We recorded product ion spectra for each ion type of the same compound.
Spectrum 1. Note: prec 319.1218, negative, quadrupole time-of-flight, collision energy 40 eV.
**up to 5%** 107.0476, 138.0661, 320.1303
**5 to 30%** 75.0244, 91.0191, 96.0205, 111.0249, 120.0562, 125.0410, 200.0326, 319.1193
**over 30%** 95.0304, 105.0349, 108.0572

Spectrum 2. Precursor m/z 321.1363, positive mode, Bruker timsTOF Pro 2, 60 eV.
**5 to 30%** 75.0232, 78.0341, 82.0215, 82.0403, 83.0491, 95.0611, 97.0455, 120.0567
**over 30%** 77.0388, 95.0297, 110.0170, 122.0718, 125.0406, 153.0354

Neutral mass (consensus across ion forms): 320.1291 from 319.1218 as [M-H]-; 320.1290 from 321.1363 as [M+H]+
1. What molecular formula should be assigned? C15H17FN4O3
2. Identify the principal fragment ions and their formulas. from the [M-H]- precursor, 108.0572 C5H6N3-; 105.0349 C7H5O-; 96.0205 C3H2N3O-; 95.0304 C6H4F-; 91.0191 C6H3O-
3. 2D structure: COc1cccc(C(=O)NCC2CCOC2c2ncn[nH]2)c1F
